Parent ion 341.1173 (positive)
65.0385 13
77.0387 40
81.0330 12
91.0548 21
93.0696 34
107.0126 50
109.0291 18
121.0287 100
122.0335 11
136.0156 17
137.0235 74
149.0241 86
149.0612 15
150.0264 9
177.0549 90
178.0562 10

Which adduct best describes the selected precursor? [M+H]+. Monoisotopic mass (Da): 340.1093. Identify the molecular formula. C15H20N2O5S. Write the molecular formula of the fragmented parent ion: C15H21N2O5S+. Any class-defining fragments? 77.0387 = phenyl. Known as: 1-(3,4-dihydro-2H-1,5-benzodioxepine-7-carbonyl)-4-methanesulfonylpiperazine. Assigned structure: N1(S(C)(=O)=O)CCN(C(=O)c2ccc3c(c2)OCCCO3)CC1. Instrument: Bruker timsTOF Pro 2. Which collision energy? 60 eV. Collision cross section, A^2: 177.0.
